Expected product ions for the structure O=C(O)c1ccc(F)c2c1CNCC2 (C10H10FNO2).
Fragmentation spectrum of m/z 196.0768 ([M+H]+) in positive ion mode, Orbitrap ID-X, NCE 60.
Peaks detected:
abundant (>30%) at m/z 133.045, 117.058, 115.054, 130.065, 109.045, 103.054, 86.004, 135.048.
